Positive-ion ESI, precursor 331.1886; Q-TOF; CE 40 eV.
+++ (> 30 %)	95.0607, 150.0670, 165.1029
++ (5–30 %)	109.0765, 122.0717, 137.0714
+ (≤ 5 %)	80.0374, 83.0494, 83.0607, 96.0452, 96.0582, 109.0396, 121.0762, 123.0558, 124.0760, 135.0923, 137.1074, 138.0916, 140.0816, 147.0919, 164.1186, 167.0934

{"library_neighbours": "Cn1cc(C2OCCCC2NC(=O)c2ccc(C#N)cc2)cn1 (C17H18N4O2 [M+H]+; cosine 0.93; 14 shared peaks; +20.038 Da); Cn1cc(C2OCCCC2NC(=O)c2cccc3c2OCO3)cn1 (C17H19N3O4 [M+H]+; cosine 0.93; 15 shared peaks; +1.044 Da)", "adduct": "[M+H]+", "formula": "C16H22N6O2", "precursor_ion": "C16H23N6O2+", "smiles": "CN(C)c1cnc(C(=O)NC2CCCOC2c2cnn(C)c2)cn1"}
